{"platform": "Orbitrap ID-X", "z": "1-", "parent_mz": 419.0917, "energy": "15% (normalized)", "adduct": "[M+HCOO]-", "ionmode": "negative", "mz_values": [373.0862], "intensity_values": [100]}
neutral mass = 374.0936
formula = C18H18N2O5S
smiles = O=C(Nc1ccc2c(c1)OCCO2)C1COCC(=O)N1Cc1cccs1
